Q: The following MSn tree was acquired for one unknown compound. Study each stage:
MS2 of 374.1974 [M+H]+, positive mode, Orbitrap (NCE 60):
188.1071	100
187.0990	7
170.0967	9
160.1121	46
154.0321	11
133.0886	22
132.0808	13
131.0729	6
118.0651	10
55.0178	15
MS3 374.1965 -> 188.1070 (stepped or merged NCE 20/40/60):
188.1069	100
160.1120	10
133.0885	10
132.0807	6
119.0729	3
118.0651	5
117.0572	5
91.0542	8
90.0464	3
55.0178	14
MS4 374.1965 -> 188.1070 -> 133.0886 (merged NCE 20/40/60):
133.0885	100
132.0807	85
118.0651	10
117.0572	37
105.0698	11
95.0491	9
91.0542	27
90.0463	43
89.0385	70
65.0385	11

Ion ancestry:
C22H24N5O+ -(C10H10N4)-> C12H14NO+ -(C3H3O)-> C9H11N+
- Empirical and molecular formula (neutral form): C22H23N5O
- What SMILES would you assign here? c1ccnc(-c2cc(NCc3cccc(N4CCCCC4=O)c3)nc(C)n2)c1
